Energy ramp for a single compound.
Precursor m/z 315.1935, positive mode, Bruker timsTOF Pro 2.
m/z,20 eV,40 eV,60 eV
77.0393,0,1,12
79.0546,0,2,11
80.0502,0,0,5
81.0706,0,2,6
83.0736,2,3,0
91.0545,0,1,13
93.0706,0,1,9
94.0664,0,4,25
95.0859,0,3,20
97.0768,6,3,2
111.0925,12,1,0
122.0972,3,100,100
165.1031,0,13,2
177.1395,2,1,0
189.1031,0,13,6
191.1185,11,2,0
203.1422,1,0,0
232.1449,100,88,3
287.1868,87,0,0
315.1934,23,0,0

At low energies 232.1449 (C13H18N3O+) dominates the spectrum; 122.0972 (C8H12N+) does so at high energies.
Q: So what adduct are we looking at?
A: [M+H]+
Q: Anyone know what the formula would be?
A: C16H22N6O
Q: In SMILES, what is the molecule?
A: Cn1nncc1CN1CC2CCCC2(c2nnc(C3CC3)o2)C1
